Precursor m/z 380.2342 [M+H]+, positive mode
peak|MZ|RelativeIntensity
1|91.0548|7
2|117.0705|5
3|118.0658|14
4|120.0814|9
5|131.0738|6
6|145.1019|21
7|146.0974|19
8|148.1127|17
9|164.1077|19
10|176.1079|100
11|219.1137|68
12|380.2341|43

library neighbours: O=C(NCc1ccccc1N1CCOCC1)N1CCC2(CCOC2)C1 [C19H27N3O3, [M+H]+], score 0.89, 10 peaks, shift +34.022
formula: C23H29N3O2
fragments: 219.1137 C12H15N2O2+, 176.1079 C11H14NO+, 145.1019 C11H13+
diagnostic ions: 91.0548 = benzyl/tropylium
smiles: CC1(C)CC(NC(=O)NCc2ccccc2N2CCOCC2)c2ccccc21
instrument: Bruker timsTOF Pro 2
collision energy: 20/40/60 eV combined
ccs: 193.4
